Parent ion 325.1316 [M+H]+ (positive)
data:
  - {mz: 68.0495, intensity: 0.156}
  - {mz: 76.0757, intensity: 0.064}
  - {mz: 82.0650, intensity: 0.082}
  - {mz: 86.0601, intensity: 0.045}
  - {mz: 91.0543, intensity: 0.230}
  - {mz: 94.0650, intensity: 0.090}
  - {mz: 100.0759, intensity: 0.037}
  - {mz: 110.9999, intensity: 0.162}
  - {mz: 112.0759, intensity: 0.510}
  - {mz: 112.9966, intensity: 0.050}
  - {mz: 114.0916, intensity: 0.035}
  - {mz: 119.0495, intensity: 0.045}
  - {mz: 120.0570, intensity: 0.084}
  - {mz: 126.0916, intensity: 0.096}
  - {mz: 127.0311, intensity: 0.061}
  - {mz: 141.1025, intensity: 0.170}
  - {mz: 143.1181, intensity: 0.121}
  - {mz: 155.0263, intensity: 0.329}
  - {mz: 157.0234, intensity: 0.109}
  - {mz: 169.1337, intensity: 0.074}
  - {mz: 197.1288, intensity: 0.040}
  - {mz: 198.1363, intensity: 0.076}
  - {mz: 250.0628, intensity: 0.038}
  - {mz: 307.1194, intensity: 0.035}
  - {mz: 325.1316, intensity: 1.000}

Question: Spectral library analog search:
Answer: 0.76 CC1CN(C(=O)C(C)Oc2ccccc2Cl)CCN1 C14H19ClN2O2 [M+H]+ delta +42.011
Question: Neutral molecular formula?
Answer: C16H21ClN2O3
Question: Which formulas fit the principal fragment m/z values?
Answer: 155.0263 C8H8ClO+, 141.1025 C7H13N2O+, 112.0759 C6H10NO+, 110.9999 C6H4Cl+, 91.0543 C7H7+
Question: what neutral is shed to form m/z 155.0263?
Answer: C8H14N2O2
Question: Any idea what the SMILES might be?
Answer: CC(Oc1cccc(Cl)c1)C(=O)N1CC2OCCN(C)C2C1
Question: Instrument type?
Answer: Bruker timsTOF Pro 2
Question: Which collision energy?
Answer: 20/40/60 eV combined
Question: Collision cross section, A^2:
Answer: 174.7
